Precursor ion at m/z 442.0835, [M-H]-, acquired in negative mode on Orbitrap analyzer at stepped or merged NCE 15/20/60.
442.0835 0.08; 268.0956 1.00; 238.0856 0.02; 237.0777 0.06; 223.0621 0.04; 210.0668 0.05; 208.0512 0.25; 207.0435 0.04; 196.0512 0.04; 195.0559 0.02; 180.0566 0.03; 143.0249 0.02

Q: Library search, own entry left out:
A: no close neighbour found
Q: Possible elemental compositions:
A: C21H19Cl2N5O2 (-1.8 ppm), C16H27Cl2F4NS2 (+2.2 ppm), C11H27ClN3O9PS (+3.1 ppm), C20H15F6N3S (+3.8 ppm); 152 CHNOPSFCl formulas within 5 ppm
Q: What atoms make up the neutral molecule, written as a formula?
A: C21H19Cl2N5O2
Q: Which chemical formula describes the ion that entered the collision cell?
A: C21H18Cl2N5O2-
Q: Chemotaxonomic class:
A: Benzopyrazoles / Indazoles
Q: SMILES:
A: CC(Oc1ccc2[nH]nc(C=Cc3cnn(CCO)c3)c2c1)c1c(Cl)cncc1Cl
